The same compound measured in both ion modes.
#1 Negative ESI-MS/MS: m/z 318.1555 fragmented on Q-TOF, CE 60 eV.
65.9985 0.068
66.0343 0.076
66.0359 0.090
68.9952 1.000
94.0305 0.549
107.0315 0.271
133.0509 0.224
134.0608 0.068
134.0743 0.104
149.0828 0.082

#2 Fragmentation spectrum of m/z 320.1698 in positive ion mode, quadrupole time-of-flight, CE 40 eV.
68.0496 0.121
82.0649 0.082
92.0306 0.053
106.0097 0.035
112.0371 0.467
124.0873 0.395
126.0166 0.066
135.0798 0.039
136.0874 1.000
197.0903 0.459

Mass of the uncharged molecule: 319.1628 from 318.1555 as [M-H]-, 319.1625 from 320.1698 as [M+H]+.
1. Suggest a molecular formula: C13H20F3N5O
2. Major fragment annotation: from the [M-H]- precursor, 149.0828 C7H9N4-; 94.0305 C5H4NO-; 68.9952 CF3-; 66.0343 C4H4N-
3. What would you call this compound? 2-{[(5-cyclopropyl-4-methyl-4H-1,2,4-triazol-3-yl)methyl](methyl)amino}-N-(2,2,2-trifluoroethyl)propanamide
4. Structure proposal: CC(C(=O)NCC(F)(F)F)N(C)Cc1nnc(C2CC2)n1C
